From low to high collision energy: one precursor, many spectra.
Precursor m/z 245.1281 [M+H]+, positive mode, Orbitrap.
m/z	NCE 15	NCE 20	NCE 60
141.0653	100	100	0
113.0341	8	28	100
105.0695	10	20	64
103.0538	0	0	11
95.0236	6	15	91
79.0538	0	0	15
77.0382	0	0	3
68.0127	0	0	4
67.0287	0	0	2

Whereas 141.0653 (C6H9N2O2+) is the most intense fragment under gentle conditions, 113.0341 (C4H5N2O2+) prevails under harsh ones.
Q: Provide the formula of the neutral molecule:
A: C14H16N2O2
Q: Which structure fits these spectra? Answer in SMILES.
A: CCOC(=O)c1cncn1C(C)c1ccccc1
Q: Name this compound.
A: Etomidate
